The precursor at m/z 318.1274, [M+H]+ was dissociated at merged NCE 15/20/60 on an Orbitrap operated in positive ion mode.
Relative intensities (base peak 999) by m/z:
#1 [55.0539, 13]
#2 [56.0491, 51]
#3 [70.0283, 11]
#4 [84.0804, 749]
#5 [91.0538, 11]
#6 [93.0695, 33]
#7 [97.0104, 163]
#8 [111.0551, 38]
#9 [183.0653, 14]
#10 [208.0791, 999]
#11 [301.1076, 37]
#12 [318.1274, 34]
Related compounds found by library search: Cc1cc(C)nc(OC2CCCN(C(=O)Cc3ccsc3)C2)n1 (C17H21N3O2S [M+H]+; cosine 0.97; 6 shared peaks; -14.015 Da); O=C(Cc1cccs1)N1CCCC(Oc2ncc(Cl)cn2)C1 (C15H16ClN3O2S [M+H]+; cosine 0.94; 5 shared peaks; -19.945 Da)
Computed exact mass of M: 317.1198
What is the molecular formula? C16H19N3O2S
What's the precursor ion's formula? C16H20N3O2S+
Which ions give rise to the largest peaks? 208.0791 C11H14NOS+; 111.0551 C5H7N2O+; 97.0104 C5H5S+; 84.0804 C5H10N+; 56.0491 C3H6N+
Do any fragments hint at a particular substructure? 84.0804 = tetrahydropyridinium (piperidine type)
Detected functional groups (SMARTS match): amide, piperidine, thiophene, pyrimidine
Assigned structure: Cc1nccc(OC2CCCN(C(=O)Cc3ccsc3)C2)n1
